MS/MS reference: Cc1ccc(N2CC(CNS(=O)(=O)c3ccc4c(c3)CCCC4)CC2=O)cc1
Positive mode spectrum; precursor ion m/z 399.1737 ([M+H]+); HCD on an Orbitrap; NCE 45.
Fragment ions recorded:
**30-100%** 159.0915	121.0883	149.0959	120.0805
**5-30%** 91.0539	131.0854	204.1259	195.0475	84.0440	129.0696
**0-5%** 187.0991	116.0619	107.0726	174.0913	179.0528	399.1771
